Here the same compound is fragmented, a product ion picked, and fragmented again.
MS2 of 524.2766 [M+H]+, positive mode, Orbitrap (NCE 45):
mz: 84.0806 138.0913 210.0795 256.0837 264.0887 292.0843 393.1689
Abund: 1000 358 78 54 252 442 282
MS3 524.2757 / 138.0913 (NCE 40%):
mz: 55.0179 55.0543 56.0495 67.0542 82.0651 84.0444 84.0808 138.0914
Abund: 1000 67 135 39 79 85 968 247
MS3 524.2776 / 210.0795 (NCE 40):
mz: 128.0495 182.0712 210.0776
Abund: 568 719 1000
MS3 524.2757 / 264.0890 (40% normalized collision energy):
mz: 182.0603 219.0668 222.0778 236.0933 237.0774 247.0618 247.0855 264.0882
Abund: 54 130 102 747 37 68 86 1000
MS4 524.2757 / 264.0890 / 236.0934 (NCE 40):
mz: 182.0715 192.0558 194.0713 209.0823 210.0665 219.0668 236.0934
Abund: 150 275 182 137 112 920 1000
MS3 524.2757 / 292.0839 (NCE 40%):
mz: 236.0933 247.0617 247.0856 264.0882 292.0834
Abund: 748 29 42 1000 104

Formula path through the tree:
C30H34N7O2+, minus C22H22N6O gives C8H12NO+
C30H34N7O2+, minus C16H24N2O gives C14H10N5O+, minus CO gives C13H10N5+
Formula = C30H33N7O2
Name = Discontinued See A191400
Smiles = C=CC(=O)N1CCCC(n2nc(-c3cccc(C(=O)Nc4ccc(C(C)C)c(C)c4)c3)c3c(N)ncnc32)C1
